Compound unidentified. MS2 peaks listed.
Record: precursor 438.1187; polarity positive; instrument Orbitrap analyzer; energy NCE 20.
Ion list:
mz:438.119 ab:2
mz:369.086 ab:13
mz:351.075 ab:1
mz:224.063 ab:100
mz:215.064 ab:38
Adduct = [M+H]+
Formula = C22H17F2N5OS
Smiles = CC(c1nc(-c2ccc(C#N)cc2)cs1)C(O)(Cn1cncn1)c1cc(F)ccc1F
Name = Isavuconazole
